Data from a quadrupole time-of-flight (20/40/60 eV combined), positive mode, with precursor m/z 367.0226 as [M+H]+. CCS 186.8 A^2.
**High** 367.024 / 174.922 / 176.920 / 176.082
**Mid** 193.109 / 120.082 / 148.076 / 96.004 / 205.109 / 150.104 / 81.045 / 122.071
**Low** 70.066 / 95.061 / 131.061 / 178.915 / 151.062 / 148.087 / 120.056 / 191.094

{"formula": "C14H15BrN4OS", "rdbe": "9", "smiles": "O=C(NCc1cc(Br)cs1)c1ccc(N2CCCC2)nn1", "name": "N-[(4-bromothiophen-2-yl)methyl]-6-(pyrrolidin-1-yl)pyridazine-3-carboxamide"}
